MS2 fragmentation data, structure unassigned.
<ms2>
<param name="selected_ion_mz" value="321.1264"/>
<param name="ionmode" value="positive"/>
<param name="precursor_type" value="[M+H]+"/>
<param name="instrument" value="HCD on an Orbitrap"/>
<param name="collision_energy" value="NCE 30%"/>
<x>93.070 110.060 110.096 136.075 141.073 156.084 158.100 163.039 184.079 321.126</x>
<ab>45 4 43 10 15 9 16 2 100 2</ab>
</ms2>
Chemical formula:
C16H20N2O3S
Annotated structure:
CSC1CC2CCC(C1)N2C(=O)Nc1ccc2c(c1)OCO2
